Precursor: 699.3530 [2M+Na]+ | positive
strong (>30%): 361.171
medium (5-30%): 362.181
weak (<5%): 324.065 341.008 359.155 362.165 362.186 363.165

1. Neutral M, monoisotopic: 338.1817
2. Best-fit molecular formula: C15H25F3N2O3
3. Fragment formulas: 361.171 C15H25F3N2NaO3+
4. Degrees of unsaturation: 3
5. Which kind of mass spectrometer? Bruker timsTOF Pro 2
6. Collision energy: 20 eV
7. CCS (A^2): 260.9
